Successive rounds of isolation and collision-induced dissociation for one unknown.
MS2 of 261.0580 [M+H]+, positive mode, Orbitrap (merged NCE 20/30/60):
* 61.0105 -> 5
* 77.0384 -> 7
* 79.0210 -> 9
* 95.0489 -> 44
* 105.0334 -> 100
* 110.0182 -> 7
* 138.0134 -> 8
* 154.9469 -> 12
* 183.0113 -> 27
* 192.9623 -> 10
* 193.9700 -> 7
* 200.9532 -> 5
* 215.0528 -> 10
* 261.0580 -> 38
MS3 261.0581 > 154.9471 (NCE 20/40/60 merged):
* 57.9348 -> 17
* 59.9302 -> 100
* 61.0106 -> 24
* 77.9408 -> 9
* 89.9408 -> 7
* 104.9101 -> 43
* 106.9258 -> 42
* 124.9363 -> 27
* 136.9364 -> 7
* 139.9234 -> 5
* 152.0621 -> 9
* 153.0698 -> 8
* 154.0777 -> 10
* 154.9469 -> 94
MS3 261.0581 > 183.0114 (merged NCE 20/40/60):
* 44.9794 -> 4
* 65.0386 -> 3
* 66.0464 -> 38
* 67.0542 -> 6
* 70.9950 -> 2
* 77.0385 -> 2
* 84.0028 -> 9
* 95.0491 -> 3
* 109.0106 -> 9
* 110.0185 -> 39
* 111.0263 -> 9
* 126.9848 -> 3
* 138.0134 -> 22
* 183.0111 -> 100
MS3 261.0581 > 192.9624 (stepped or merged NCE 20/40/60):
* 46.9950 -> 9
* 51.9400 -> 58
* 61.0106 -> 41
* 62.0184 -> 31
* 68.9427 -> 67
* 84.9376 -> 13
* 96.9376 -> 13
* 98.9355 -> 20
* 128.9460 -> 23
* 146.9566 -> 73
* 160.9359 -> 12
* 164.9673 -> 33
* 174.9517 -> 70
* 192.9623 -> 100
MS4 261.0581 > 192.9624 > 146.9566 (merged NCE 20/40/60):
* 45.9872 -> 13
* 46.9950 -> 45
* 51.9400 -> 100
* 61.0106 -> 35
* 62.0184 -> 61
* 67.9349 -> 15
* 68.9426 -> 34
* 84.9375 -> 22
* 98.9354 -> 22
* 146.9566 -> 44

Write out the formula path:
C14H13O3S+ -(C6H6)-> C8H7O3S+
1. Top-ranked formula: C14H12O3S
2. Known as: tiaprofenic acid
3. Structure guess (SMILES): CC(C(=O)O)c1ccc(C(=O)c2ccccc2)s1
